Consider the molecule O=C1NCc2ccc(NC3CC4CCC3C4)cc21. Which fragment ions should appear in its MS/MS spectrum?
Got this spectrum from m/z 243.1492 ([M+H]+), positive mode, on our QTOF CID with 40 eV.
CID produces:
67.055:145[C5H7+] 77.039:42[C6H5+] 91.055:41[C7H7+] 93.070:120[C7H9+] 95.086:999[C7H11+] 106.066:613[C7H8N+] 120.045:69[C7H6NO+] 131.061:165[C8H7N2+] 132.045:107[C8H6NO+] 149.071:340[C8H9N2O+] 186.128:100[C13H16N+] 200.144:290[C14H18N+] 214.123:193[C14H16NO+] 243.150:246[C15H19N2O+]
